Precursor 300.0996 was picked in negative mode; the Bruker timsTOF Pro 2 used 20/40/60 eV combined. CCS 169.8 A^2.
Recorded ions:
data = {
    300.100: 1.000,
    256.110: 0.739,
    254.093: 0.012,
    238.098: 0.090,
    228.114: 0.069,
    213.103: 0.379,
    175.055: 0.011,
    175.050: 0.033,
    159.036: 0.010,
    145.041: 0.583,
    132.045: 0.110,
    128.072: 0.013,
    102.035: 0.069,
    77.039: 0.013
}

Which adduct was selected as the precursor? [M-H]-
What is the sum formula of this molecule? C15H15N3O4
Structure, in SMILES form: O=C(O)C1CCCCN1C(=O)c1n[nH]c(=O)c2ccccc12
